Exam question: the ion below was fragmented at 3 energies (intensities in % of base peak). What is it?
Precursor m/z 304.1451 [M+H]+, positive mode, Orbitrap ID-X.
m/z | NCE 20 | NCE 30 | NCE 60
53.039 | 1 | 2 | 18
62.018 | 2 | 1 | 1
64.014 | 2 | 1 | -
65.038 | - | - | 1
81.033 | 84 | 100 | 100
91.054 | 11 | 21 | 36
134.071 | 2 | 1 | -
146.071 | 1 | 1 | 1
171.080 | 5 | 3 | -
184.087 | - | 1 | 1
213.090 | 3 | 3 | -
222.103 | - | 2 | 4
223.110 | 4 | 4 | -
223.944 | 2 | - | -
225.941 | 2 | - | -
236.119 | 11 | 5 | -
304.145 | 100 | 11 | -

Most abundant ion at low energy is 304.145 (C19H18N3O+); at high energy it is 81.033 (C5H5O+).
Q: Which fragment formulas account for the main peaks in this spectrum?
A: 236.119 C15H14N3+, 91.054 C7H7+, 81.033 C5H5O+, 53.039 C4H5+
Q: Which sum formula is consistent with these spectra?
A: C19H17N3O
Q: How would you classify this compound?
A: Organoheterocyclic compounds / Benzimidazoles
Q: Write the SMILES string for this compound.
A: c1(Cn2c(NCc3ccco3)nc3ccccc32)ccccc1
